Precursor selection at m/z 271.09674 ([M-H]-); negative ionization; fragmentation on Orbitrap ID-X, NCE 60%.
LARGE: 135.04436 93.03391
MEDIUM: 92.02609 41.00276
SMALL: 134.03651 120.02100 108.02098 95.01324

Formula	C16H16O4
Class	Linear 1,3-diarylpropanoids
Np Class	Shikimates and Phenylpropanoids / Flavonoids / Chalcones
Smiles	C(=O)(CCc1ccc(O)cc1OC)c1ccc(O)cc1
Name	Loureirin C
